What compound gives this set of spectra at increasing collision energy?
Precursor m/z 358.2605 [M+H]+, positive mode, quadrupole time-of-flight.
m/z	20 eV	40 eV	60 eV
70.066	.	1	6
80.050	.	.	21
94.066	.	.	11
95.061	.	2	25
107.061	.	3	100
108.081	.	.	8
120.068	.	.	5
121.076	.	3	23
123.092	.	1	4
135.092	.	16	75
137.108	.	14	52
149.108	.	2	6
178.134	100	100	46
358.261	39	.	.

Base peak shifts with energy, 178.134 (C10H16N3+) first, then 107.061 (C6H7N2+) at the top of the ramp.
1. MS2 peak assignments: 178.134 C10H16N3+, 137.108 C8H13N2+, 135.092 C8H11N2+, 121.076 C7H9N2+, 107.061 C6H7N2+, 95.061 C5H7N2+, 94.066 C6H8N+, 80.050 C5H6N+
2. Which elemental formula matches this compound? C20H31N5O
3. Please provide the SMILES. CCn1cc(C2OCCCC2CN2CCC(c3ccnn3C)CC2)cn1
